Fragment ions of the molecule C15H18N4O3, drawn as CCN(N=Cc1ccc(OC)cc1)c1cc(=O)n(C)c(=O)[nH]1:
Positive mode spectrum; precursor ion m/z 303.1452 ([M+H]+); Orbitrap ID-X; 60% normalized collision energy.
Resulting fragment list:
154.0607 [100][C6H8N3O2+] 134.0597 [23][C8H8NO+] 68.0127 [9] 95.0487 [7][C6H7O+] 96.0440 [6] 170.0922 [5][C7H12N3O2+] 135.0549 [4] 168.0765 [3][C7H10N3O2+] 121.0644 [3] 105.0443 [3] 125.0593 [3] 75.0549 [3] 42.0336 [3][C2H4N+] 135.0675 [3] 92.0253 [3] 97.0392 [2][C4H5N2O+]
